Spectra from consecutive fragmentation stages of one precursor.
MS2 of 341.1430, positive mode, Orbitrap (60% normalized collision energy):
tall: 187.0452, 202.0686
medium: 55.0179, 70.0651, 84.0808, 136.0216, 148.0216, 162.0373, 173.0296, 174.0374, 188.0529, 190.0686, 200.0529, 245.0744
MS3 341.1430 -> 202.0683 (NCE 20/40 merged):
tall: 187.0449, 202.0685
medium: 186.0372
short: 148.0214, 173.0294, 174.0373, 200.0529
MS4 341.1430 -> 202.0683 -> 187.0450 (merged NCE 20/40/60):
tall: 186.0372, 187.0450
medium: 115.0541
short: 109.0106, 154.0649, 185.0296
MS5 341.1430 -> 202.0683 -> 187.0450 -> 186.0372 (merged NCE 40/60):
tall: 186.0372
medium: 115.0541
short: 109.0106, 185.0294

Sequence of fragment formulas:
C18H21N4OS+ -(C6H9N3O)-> C12H12NS+ -(CH3)-> C11H9NS+ -(H)-> C11H8NS+
Q: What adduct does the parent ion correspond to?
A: [M+H]+
Q: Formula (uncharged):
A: C18H20N4OS
Q: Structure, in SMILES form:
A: O=C(CCn1ccnc1)N1CCCC(c2nc3ccccc3s2)C1
